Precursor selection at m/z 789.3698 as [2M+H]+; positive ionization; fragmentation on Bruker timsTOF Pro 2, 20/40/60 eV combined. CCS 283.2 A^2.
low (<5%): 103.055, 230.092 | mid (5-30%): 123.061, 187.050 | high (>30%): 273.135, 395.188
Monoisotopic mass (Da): 394.1805. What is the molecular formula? C22H23FN4O2. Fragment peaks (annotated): 395.188 C22H24FN4O2+; 230.092 C12H12N3O2+; 187.050 C10H7N2O2+; 123.061 C8H8F+. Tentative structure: Fc1cccc(C(C)N2CCN(C(=O)c3cccc(-c4nnc(C)o4)c3)CC2)c1.
